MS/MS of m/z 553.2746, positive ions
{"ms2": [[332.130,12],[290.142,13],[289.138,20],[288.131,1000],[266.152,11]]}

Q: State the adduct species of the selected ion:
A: [2M+Na]+
Q: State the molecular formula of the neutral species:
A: C13H19N3O3
Q: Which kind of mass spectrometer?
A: Bruker timsTOF Pro 2
Q: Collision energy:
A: 20/40/60 eV combined
Q: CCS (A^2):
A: 228.6
